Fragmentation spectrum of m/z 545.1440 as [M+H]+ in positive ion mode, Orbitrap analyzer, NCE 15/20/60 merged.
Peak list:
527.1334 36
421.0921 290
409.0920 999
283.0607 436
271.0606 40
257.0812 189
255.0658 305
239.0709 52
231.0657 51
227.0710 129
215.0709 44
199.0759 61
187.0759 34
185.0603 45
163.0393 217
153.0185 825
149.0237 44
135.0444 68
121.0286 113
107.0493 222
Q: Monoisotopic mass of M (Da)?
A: 544.1369
Q: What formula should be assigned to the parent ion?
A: C30H25O10+
Q: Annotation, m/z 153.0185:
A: C7H5O4+
Q: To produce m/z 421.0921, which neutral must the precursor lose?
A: C7H8O2
Q: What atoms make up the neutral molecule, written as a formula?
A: C30H24O10
Q: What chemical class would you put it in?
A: Biflavonoids and polyflavonoids
Q: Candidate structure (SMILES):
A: O=C1c2c(O)cc(O)cc2OC(c2ccc(O)cc2)C1c1c(O)cc(O)c2c1OC(c1ccc(O)cc1)C(O)C2
